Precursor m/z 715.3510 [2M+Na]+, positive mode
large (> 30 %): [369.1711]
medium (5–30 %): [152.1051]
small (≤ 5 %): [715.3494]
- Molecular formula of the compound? C18H23FN4O2
- Instrument: Bruker timsTOF Pro 2
- Collision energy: stepped 20/40/60 eV
- CCS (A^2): 277.5
